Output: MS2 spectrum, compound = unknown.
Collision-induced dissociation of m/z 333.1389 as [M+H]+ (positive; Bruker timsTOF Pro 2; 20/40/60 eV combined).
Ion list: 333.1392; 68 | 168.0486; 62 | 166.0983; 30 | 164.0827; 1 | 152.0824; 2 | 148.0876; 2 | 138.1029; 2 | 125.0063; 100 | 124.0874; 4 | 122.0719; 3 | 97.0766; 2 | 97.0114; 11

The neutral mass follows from [M+H]+ as 333.1389 - 1.0073 = 332.1316 Da.
64 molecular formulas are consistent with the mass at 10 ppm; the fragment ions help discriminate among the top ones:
C9H20N10S2 +0.7 ppm, 100%
C11H15F3N8O -1.4 ppm, 100%
C16H20N4O2S +2.8 ppm, 100%
C12H20N4O7 -4.7 ppm, 100%
On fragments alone C16H20N4O2S and C9H20N10S2 are a draw. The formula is C16H20N4O2S (+2.8 ppm, RDBE 9).
Fragment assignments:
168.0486 C8H10NOS+, loss of C8H11N3O
166.0983 C8H12N3O+, loss of C8H9NOS
125.0063 C6H5OS+, loss of C10H16N4O
124.0874 C6H10N3+, loss of C10H11NO2S
97.0114 C5H5S+, loss of C11H16N4O2
The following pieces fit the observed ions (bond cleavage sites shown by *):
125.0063 *C(=O)c1cscc1C
124.0874 *c1ccnc(N(C)C)n1
97.0114 *c1cscc1C
On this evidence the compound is N,N-dimethyl-4-[4-(4-methylthiophene-3-carbonyl)morpholin-2-yl]pyrimidin-2-amine (C16H20N4O2S), SMILES Cc1cscc1C(=O)N1CCOC(c2ccnc(N(C)C)n2)C1.
